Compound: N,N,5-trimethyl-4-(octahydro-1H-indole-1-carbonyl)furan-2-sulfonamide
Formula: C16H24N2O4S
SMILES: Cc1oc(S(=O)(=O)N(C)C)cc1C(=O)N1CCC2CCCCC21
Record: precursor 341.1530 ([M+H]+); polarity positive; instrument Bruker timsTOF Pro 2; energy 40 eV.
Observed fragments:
       M/Z  Rel. Int.
   96.0813          6
  109.0291          3
  109.1018          6
  124.0764         13
  152.0714          3
  216.0332        100
  233.0597          4
  341.1535          4
